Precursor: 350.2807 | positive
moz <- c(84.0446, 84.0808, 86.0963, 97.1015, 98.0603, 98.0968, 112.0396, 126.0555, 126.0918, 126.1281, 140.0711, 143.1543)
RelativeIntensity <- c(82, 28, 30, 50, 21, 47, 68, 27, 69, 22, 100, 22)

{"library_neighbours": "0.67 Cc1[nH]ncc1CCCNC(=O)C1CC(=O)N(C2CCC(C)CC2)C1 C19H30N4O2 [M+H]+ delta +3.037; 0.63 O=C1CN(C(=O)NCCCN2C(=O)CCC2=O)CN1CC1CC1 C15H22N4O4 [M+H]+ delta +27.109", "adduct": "[M+H]+", "neutral_mass": "349.2729", "formula": "C20H35N3O2", "fragments": "140.0711 C7H10NO2+, 126.0918 C7H12NO+, 112.0396 C5H6NO2+, 97.1015 C7H13+, 84.0446 C4H6NO+", "smiles": "CCC1CN(C)CCCN1C(=O)C1CC(=O)N(C2CCCCCC2)C1", "instrument": "Bruker timsTOF Pro 2", "collision_energy": "60 eV", "ccs": "184.3"}
